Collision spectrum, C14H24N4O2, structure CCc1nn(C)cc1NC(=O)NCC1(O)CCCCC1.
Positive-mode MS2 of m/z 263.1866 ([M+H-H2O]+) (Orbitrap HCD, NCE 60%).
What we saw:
over 30% at m/z 67.054 95.085 152.082.
5 to 30% at m/z 55.054 56.049 69.045 83.060 93.070 112.112 124.050.
up to 5% at m/z 44.049 81.045 109.076 124.087.
